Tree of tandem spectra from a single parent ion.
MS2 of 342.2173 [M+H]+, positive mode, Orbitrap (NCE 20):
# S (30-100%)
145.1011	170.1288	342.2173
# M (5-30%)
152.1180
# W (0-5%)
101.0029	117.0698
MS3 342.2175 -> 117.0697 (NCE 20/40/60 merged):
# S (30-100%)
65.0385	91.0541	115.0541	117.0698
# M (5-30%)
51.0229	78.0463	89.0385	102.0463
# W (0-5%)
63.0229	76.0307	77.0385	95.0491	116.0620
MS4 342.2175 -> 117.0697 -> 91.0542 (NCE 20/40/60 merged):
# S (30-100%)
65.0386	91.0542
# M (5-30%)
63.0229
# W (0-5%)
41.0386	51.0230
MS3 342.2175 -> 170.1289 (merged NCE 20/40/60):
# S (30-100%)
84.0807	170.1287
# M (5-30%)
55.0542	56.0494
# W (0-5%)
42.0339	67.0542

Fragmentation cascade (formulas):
C20H28N3O2+ -(C11H19N3O2)-> C9H9+ -(C2H2)-> C7H7+
C20H28N3O2+ -(C12H12O)-> C8H16N3O+
1. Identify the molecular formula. C20H27N3O2
2. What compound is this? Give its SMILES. Cc1ccccc1C1(C(=O)N2CCCC(N3CCNC3=O)C2)CCC1
